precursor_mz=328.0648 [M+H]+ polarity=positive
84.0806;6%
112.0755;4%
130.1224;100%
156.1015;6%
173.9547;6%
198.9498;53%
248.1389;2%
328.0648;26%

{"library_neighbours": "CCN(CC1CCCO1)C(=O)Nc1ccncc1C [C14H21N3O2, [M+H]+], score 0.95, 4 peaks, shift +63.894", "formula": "C13H18BrN3O2", "precursor_ion": "C13H19BrN3O2+", "fragments": "198.9498 C6H4BrN2O+; 156.1015 C8H14NO2+; 130.1224 C7H16NO+; 112.0755 C6H10NO+; 84.0806 C5H10N+", "smiles": "CCOCC1CCN(C(=O)Nc2ccncc2Br)C1", "name": "N-(3-bromopyridin-4-yl)-3-(ethoxymethyl)pyrrolidine-1-carboxamide", "instrument": "Orbitrap ID-X", "collision_energy": "NCE 20"}
